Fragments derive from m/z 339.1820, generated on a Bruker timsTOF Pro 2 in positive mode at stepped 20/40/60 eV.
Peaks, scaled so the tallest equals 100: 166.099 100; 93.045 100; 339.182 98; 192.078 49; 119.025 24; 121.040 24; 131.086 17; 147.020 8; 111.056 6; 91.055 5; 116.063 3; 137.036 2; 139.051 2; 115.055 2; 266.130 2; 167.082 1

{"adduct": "[M+H]+", "candidate_formulas": "C19H22N4O2 (+1.3 ppm), C14H25F3N4S (-1.4 ppm), C13H28Cl2N6 (-1.6 ppm), C14H22F4N4O (+5.2 ppm), C19H27FO2S (+9.3 ppm); 39 CHNOPSFCl formulas within 10 ppm", "formula": "C19H22N4O2", "fragments": "192.078 C9H10N3O2+; 166.099 C8H12N3O+; 93.045 C5H5N2+", "smiles": "CN(C)C(=O)c1cc(NC(=O)NCc2ccc(C3CC3)cc2)ccn1"}
